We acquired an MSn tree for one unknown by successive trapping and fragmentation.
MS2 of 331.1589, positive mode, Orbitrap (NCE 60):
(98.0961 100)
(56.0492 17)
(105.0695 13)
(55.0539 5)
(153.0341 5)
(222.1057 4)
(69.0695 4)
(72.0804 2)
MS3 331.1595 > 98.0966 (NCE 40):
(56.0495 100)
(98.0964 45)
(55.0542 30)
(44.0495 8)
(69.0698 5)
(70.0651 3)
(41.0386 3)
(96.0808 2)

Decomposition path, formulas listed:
C17H23N4OS+ -(C11H11N3OS)-> C6H12N+
ADDUCT: [M+H]+
FORMULA: C17H22N4OS
SMILES: Cc1ccccc1Cc1n[nH]c(SCCN2CCCC2)nc1=O
